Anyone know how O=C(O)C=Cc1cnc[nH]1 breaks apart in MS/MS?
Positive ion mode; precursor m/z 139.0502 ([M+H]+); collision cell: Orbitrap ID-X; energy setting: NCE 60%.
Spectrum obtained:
121.0396  15 C6H5N2O+
93.0446  100 C5H5N2+
66.0337  48
